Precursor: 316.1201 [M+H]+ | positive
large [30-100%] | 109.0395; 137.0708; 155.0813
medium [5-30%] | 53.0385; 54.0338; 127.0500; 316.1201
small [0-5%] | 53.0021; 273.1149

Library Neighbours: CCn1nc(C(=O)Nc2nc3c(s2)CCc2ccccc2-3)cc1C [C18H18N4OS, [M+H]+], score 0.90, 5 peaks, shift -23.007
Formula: C15H14FN5O2
Groups: amide; benzene ring; pyrazole; aryl fluoride
Smiles: CCn1nc(C(=O)Nc2nnc(-c3ccc(F)cc3)o2)cc1C
Instrument: Orbitrap ID-X, MSn scans merged into one pseudo-MS2
Collision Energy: NCE 20/30/40/60 merged
